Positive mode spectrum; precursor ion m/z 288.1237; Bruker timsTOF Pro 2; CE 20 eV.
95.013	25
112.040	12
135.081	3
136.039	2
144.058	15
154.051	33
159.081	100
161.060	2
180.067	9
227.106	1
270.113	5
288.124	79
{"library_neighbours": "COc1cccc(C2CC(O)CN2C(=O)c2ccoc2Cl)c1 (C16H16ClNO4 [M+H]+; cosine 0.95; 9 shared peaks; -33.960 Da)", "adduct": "[M+H]+", "candidate_formulas": "C9H17N7O2S (-0.1 ppm), C16H17NO4 (+2.3 ppm), C9H14FN7O3 (+7.7 ppm); 30 CHNOPSFCl formulas within 10 ppm", "formula": "C16H17NO4", "smiles": "COc1cccc(C2CC(O)CN2C(=O)c2ccco2)c1"}
